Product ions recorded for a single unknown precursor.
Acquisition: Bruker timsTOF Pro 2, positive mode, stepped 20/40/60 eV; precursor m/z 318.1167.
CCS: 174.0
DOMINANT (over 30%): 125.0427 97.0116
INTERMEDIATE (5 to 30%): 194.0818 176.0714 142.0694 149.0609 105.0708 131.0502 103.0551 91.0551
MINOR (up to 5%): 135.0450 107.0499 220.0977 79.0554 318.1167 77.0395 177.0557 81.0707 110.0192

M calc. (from [M+H]+): 318.1167 - 1.0073 = 317.1094 Da
10 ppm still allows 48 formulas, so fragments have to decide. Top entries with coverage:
C10H19N7OS2 +0.5 ppm, 100%
C12H14F3N5O2 -1.7 ppm, 100%
C17H19NO3S +2.7 ppm, 100%
Candidates C17H19NO3S and C10H19N7OS2 share identical fragment coverage; final call C17H19NO3S (+2.7 ppm, RDBE 9).
Annotated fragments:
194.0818 C10H12NO3+, loss of C7H8S
176.0714 C10H10NO2+, loss of C7H10OS
142.0694 C7H12NS+, loss of C10H8O3
125.0427 C7H9S+, loss of C10H11NO3
97.0116 C5H5S+, loss of C12H15NO3
The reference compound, CC(Cc1cccs1)NC(=O)CCc1ccc(C(=O)O)cc1, has the formula C17H19NO3S.
